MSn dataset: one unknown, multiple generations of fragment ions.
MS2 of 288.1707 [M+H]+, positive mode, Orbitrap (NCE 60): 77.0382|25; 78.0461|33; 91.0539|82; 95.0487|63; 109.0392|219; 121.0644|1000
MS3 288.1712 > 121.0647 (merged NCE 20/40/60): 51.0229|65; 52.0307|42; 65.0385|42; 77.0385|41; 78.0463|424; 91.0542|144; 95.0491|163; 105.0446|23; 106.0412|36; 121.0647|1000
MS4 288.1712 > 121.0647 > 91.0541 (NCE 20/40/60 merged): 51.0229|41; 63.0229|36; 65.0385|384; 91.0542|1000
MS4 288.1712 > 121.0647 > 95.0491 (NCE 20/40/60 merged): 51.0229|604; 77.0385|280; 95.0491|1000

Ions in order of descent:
C16H22N3O2+ -(C8H13N3O)-> C8H9O+ -(CH2O)-> C7H7+
C16H22N3O2+ -(C8H13N3O)-> C8H9O+ -(C2H2)-> C6H7O+
{"formula": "C16H21N3O2", "smiles": "COc1ccc(CNC(=O)c2cnn(C(C)C)c2C)cc1"}
